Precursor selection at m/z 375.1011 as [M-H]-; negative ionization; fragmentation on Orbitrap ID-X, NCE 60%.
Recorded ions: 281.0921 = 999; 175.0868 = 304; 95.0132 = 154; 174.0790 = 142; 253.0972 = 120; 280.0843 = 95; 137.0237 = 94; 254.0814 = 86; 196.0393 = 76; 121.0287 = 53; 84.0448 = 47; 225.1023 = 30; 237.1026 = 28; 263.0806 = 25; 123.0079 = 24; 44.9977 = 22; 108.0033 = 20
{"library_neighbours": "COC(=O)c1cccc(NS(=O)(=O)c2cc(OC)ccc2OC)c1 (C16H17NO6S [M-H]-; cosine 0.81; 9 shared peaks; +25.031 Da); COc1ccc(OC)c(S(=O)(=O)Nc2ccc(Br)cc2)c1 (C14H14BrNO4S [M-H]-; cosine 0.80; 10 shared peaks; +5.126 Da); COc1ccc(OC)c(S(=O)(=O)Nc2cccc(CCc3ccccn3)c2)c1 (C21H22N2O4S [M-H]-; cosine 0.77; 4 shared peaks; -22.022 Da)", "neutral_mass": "376.1093", "formula": "C18H20N2O5S", "fragments": "175.0868 C10H11N2O-, 174.0790 C10H10N2O-, 121.0287 C7H5O2-, 84.0448 C4H6NO-", "smiles": "C1CCN(c2cccc(NS(=O)(=O)c3cc(OC)ccc3OC)c2)C1=O"}
